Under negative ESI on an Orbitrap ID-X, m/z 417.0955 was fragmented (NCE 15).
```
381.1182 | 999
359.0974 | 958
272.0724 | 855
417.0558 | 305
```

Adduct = [M+Cl]-
Neutral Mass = 382.1264
Formula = C20H19FN4OS
Fragments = 381.1182 C20H18FN4OS-
